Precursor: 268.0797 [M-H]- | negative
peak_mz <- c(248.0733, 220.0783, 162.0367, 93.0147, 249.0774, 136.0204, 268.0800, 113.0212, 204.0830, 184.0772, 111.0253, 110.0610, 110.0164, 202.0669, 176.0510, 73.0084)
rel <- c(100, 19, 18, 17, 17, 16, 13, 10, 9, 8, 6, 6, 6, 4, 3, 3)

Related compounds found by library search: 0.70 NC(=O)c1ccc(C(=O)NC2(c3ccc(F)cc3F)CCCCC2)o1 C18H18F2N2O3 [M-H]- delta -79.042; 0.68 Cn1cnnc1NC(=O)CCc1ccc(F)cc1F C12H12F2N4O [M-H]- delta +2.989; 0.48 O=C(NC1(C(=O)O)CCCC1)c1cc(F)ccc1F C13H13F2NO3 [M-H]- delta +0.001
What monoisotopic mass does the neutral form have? 269.0863
Provide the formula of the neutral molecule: C13H13F2NO3
Can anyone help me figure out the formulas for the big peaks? 248.0733 C13H11FNO3-; 220.0783 C12H11FNO2-; 93.0147 C6H2F-
Number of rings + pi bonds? 7
Anyone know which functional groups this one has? carboxylic acid, amide, benzene ring, pyrrolidine, aryl fluoride
Predicted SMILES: CC1(C(=O)O)CCCN1C(=O)c1ccc(F)cc1F
Instrument: Bruker timsTOF Pro 2
Collision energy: stepped 20/40/60 eV
CCS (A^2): 155.7
